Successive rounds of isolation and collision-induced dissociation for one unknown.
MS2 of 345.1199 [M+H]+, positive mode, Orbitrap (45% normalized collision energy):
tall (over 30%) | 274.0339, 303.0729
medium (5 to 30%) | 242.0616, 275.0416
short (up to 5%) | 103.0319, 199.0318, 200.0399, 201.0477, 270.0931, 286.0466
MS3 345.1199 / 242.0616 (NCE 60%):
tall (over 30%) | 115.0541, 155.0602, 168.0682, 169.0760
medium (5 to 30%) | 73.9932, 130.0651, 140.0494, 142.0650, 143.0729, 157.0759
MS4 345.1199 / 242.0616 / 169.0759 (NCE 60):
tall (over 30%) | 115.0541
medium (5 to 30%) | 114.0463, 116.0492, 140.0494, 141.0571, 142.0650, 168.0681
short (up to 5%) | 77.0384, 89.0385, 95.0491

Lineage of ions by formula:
C17H21N4S2+, minus C5H11S gives C12H10N4S+
FORMULA	C17H20N4S2
SMILES	CCn1c(SC(C)C)nnc1-c1cc(-c2ccccc2)sc1N
